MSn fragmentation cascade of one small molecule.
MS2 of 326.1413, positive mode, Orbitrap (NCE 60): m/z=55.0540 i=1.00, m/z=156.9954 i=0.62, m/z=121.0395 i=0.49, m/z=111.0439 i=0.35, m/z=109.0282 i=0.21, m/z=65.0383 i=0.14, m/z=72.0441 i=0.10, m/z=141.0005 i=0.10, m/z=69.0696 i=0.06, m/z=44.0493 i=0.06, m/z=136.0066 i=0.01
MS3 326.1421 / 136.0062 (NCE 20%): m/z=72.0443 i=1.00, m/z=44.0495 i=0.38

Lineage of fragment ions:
C16H24NO4S+, minus C13H18O gives C3H6NO3S+
1. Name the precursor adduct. [M+H]+
2. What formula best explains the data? C16H23NO4S
3. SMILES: CC1CCC(N(C)C(=O)CS(=O)(=O)c2ccc(O)cc2)CC1
